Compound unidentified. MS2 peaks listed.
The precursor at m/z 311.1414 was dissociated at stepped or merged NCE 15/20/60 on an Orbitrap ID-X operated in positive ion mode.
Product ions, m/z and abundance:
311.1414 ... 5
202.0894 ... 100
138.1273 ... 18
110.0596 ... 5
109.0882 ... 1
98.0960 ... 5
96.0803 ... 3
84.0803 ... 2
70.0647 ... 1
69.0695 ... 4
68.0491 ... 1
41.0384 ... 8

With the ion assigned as [M+H]+, the free molecule has mass 311.1414 - 1.0073 = 310.1341.
18 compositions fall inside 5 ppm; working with C15H22N2O3S (-3.2 ppm; RDBE 6).
Observed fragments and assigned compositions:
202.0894 C9H16NO2S+, loss of C6H7NO
138.1273 C9H16N+, loss of C6H7NO3S
110.0596 C6H8NO+, loss of C9H15NO2S
98.0960 C6H12N+, loss of C9H11NO3S
96.0803 C6H10N+, loss of C9H13NO3S
69.0695 C5H9+, loss of C10H14N2O3S
41.0384 C3H5+, loss of C12H18N2O3S
Pieces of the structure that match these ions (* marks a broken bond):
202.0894 *CC1CCN(S(=O)(=O)C2CC2)CC1
110.0596 *Oc1ccncc1C
98.0960 *CC1CCN(*)CC1
96.0803 *CC1CCN(*)CC1
On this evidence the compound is 4-{[1-(cyclopropanesulfonyl)piperidin-4-yl]methoxy}-3-methylpyridine (C15H22N2O3S), SMILES Cc1cnccc1OCC1CCN(S(=O)(=O)C2CC2)CC1.
